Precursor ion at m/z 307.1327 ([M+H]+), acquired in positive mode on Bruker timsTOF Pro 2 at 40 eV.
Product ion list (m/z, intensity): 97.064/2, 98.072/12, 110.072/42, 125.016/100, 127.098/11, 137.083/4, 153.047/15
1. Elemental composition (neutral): C15H19ClN4O
2. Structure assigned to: 2-(2-chlorophenyl)-2-methyl-N-[2-(4-methyl-4H-1,2,4-triazol-3-yl)ethyl]propanamide
3. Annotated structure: Cn1cnnc1CCNC(=O)C(C)(C)c1ccccc1Cl
